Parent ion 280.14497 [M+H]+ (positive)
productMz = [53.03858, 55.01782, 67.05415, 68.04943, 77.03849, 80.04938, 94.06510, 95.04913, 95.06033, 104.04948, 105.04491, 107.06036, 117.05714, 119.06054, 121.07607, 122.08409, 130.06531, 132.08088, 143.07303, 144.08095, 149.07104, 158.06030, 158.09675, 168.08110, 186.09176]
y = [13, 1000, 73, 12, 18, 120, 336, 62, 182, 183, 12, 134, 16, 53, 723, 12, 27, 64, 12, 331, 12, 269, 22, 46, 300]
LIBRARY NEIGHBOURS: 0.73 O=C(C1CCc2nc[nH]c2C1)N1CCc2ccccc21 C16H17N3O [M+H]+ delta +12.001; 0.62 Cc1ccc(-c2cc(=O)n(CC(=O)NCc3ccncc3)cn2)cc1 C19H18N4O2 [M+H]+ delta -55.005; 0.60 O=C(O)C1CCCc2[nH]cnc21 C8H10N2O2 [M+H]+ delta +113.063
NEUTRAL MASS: 279.1372
FORMULA: C17H17N3O
FRAGMENTS: 186.09176 C12H12NO+, 158.06030 C10H8NO+, 144.08095 C10H10N+, 121.07607 C7H9N2+, 104.04948 C7H6N+, 95.06033 C5H7N2+, 94.06510 C6H8N+, 55.01782 C3H3O+
CLASS: N-alkylindoles
SMILES: c1nc2c([nH]1)CC(C(=O)c1cn(C)c3ccccc13)CC2
NAME: Ramosetron
INSTRUMENT: Orbitrap ID-X
COLLISION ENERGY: NCE 60
